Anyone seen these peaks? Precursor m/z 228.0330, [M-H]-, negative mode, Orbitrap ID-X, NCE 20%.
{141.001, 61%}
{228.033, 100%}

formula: C9H11NO4S
smiles: CN(C)S(=O)(=O)c1ccccc1C(=O)O
